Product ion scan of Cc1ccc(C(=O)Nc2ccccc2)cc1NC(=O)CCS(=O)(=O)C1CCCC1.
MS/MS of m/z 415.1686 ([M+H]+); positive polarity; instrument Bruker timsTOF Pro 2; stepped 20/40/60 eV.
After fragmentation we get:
102.9858 (180, C3H3O2S+), 120.9962 (196, C3H5O3S+), 134.0608 (138, C8H8NO+), 188.0715 (328, C11H10NO2+), 227.1188 (505, C14H15N2O+), 322.1120 (999, C16H20NO4S+), 415.1702 (304, C22H27N2O4S+)
